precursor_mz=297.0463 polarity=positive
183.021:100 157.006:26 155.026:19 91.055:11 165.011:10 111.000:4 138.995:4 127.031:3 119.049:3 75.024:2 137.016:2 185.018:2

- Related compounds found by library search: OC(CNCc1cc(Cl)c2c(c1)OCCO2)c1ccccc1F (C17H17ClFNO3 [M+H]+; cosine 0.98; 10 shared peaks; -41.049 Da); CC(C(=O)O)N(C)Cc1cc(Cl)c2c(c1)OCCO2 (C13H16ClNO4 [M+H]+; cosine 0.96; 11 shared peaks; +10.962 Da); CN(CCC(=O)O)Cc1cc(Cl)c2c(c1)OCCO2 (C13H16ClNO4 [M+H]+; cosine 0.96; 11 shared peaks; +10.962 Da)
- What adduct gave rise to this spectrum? [M+H]+
- Identify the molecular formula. C13H13ClN2O2S
- Annotate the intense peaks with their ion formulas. 183.021 C9H8ClO2+; 157.006 C7H6ClO2+; 155.026 C8H8ClO+
- Structure, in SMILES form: Clc1cc(CNCc2cncs2)cc2c1OCCO2
- MS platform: Bruker timsTOF Pro 2
- Energy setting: 40 eV
- Collision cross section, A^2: 168.4
